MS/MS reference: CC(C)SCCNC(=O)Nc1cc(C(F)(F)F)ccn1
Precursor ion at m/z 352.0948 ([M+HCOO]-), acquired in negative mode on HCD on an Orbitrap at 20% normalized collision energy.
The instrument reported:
Medium [5–30 %]: [44.9978 / 61.9879 / 75.0270 [C3H7S-] / 230.0543 [C9H7F3N3O-]]
Tall [> 30 %]: [161.0328 [C6H4F3N2-] / 306.0893 [C12H15F3N3OS-]]
